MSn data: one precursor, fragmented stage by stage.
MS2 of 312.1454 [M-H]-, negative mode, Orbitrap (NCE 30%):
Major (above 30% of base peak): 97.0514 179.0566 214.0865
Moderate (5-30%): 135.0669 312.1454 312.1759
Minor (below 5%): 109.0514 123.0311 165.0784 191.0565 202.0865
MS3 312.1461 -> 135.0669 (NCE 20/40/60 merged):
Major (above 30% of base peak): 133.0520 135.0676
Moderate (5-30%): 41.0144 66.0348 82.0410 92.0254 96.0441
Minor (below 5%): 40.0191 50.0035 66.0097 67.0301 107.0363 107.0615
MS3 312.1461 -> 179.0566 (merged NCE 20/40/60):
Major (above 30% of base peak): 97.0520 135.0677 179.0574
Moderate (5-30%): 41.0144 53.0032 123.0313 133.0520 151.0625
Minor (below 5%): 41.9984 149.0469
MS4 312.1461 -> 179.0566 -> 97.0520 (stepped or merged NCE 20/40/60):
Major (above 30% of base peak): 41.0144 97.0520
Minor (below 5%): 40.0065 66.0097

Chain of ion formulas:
C16H18N5O2- -(C10H11NO2)-> C6H7N4-
C16H18N5O2- -(C9H11N)-> C7H7N4O2- -(C4H2O2)-> C3H5N4-
Question: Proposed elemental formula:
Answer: C16H19N5O2
Question: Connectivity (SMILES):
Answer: CCc1ccccc1N1CC(C(=O)Nc2n[nH]c(C)n2)CC1=O
